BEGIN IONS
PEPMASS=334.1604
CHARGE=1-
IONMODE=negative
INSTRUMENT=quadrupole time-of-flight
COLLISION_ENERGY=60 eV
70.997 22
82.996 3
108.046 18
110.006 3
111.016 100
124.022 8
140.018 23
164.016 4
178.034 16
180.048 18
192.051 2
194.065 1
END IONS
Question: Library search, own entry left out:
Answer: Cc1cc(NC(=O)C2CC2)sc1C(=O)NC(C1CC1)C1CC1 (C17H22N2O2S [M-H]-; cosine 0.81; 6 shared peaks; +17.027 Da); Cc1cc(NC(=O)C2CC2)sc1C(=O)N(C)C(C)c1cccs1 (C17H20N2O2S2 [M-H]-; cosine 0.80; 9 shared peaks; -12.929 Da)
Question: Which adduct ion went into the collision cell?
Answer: [M-H]-
Question: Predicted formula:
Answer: C17H25N3O2S
Question: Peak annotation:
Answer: 180.048 C9H10NOS-; 178.034 C9H8NOS-; 140.018 C6H6NOS-; 111.016 C5H5NS-; 108.046 C6H6NO-
Question: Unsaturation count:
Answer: 7
Question: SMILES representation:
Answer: c1(C(=O)NCC(C2CC2)N(C)C)sc(NC(=O)C2CC2)cc1C
Question: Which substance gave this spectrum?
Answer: 5-cyclopropaneamido-N-[2-cyclopropyl-2-(dimethylamino)ethyl]-3-methylthiophene-2-carboxamide
